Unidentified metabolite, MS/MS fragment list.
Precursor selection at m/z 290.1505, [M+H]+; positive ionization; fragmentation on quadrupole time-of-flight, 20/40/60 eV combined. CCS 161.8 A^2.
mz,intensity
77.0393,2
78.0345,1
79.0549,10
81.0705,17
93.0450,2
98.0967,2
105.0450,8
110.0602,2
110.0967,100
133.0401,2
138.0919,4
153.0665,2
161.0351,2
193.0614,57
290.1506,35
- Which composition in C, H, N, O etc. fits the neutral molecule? C15H19N3O3
- Please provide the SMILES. COC(=O)c1cccc(NC(=O)CN2CC3CCC3C2)n1
